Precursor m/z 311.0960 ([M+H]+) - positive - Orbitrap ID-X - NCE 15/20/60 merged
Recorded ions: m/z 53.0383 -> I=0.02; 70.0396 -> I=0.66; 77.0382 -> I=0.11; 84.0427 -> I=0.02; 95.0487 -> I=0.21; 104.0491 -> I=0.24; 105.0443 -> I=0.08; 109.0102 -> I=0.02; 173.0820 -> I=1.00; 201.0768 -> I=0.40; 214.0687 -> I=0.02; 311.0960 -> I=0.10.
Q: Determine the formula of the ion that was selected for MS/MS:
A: C16H15N4OS+
Q: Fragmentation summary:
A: 201.0768 C10H9N4O+, 173.0820 C9H9N4+, 104.0491 C7H6N+, 77.0382 C6H5+, 70.0396 C2H4N3+
Q: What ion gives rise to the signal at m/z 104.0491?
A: C7H6N+
Q: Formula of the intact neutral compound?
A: C16H14N4OS
Q: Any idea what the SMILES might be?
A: c1ccccc1SC(C(=O)Nn1cnnc1)c1ccccc1
Q: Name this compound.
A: 2-phenyl-2-(phenylsulfanyl)-N-(4H-1,2,4-triazol-4-yl)acetamide
